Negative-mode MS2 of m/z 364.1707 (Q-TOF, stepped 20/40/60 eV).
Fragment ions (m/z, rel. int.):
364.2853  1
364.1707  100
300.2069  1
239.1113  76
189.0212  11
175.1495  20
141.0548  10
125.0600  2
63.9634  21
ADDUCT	[M-H]-
FORMULA	C18H27N3O3S
NAME	5-[(4-tert-butyl-2,6-dimethylphenyl)methanesulfonyl]-4-propyl-4H-1,2,4-triazol-3-ol
SMILES	CCCn1c(O)nnc1S(=O)(=O)Cc1c(C)cc(C(C)(C)C)cc1C
